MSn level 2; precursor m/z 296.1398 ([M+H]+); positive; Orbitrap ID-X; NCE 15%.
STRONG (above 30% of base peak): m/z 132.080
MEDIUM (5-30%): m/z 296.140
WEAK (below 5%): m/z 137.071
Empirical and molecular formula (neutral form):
C17H17N3O2
The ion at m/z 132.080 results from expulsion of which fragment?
C8H8N2O2
Calc. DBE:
11
What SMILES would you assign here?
c12ccccc1CNC(C(=O)Nc1ccc(C(N)=O)cc1)C2
Can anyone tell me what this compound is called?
N-(4-carbamoylphenyl)-1,2,3,4-tetrahydroisoquinoline-3-carboxamide
